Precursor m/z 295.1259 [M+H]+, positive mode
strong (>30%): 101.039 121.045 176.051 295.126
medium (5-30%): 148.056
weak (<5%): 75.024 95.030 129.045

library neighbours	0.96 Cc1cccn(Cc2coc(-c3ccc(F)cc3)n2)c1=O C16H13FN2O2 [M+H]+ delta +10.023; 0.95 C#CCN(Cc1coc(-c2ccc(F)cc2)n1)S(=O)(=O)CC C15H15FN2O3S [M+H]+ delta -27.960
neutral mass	294.1180
candidate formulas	C15H16F2N2O2 (+2.2 ppm), C18H15FN2O (+6.1 ppm), C8H19N6O4P (-6.5 ppm), C11H23N2O3PS (+6.5 ppm); 30 CHNOPSFCl formulas within 10 ppm
formula	C15H16F2N2O2
smiles	OCC1CC(F)CN1Cc1coc(-c2ccc(F)cc2)n1
instrument	Bruker timsTOF Pro 2
collision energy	stepped 20/40/60 eV
ccs	168.1
